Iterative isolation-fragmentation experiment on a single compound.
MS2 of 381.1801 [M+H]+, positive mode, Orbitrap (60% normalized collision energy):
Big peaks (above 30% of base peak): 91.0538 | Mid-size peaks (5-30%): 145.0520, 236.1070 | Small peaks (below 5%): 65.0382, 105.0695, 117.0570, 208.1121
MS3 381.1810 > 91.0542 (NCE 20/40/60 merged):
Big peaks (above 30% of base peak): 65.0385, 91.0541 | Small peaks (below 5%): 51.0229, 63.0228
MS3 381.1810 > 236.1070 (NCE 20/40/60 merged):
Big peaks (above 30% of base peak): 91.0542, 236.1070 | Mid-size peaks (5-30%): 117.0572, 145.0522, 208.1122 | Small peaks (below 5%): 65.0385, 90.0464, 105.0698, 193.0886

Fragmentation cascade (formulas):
C22H25N2O4+ -(C15H18N2O4)-> C7H7+
C22H25N2O4+ -(C6H11NO3)-> C16H14NO+
formula: C22H24N2O4
smiles: CC(C)C(NC(=O)Cn1ccc2cc(OCc3ccccc3)ccc21)C(=O)O
